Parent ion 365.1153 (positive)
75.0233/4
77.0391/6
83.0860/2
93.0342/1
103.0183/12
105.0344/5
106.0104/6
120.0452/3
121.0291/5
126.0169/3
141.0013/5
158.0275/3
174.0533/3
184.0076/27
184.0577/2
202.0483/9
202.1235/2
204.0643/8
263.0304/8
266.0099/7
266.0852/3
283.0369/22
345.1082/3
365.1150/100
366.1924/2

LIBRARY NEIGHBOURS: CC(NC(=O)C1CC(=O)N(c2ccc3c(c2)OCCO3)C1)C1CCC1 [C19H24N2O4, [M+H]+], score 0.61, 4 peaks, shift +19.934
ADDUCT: [M+H]+
NEUTRAL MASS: 364.1068
FORMULA: C15H19F3N2O3S
SMILES: O=C(NCC(F)(F)F)c1ccc(S(=O)(=O)NC2CCCCC2)cc1
INSTRUMENT: Bruker timsTOF Pro 2
COLLISION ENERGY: 20/40/60 eV combined
CCS: 191.7
